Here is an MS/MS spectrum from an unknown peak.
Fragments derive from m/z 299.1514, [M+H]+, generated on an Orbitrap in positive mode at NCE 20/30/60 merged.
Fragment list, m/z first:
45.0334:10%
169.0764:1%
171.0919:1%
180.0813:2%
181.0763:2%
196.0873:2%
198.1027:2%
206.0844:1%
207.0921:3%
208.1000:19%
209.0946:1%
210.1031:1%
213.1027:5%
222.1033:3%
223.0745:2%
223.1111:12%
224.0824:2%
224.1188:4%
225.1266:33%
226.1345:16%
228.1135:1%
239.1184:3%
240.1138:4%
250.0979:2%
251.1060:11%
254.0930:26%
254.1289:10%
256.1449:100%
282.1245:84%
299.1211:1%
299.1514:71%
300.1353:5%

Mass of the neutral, [M+H]+ basis: 299.1514 - 1.0073 = 298.1441 Da
Entry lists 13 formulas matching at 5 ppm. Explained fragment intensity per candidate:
C9H18N10S +1.5 ppm, 23%
C8H20ClFN8O +2.9 ppm, 66%
C12H26O6S -3.0 ppm, 3%
C16H18N4O2 +3.8 ppm, 98%
Alternative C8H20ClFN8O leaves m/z 207.0921 unexplained; C16H18N4O2 annotates it as C14H11N2+.
Top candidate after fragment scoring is C16H18N4O2 at +3.8 ppm with RDBE 10.
Formulas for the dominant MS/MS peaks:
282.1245 C16H16N3O2+, loss of ammonia (H3N)
256.1449 C15H18N3O+, loss of isocyanic acid (CHNO)
254.1289 C15H16N3O+, loss of formamide (or NH3 + CO) (CH3NO)
254.0930 C14H12N3O2+, loss of C2H7N
251.1060 C15H13N3O+, loss of CH6NO
226.1345 C14H16N3+, loss of C2H3NO2
213.1027 C13H13N2O+, loss of C3H6N2O
208.1000 C14H12N2+, loss of C2H7N2O2
45.0334 C2H5O+, loss of C14H14N4O
Formula C16H18N4O2 - structure COCc1cncc(-c2cnc3c(c2)CCCN3C(N)=O)c1.
